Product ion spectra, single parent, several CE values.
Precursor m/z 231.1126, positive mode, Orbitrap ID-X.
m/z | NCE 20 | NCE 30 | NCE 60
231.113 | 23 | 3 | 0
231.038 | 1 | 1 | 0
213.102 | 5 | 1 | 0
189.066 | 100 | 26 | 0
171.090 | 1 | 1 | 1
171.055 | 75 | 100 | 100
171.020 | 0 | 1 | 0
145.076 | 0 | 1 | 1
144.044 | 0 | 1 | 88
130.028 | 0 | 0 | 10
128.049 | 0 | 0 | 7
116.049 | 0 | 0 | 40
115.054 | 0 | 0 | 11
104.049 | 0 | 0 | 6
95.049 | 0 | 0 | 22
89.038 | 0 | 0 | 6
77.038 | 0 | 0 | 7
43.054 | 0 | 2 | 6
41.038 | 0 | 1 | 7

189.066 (C10H9N2O2+) dominates at low energy and 171.055 (C10H7N2O+) at high energy.
Which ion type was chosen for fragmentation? [M+H]+. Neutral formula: C13H14N2O2. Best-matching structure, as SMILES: CC(C)n1ncc(C(=O)O)c1-c1ccccc1. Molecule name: 5-phenyl-1-(propan-2-yl)-1H-pyrazole-4-carboxylic acid.
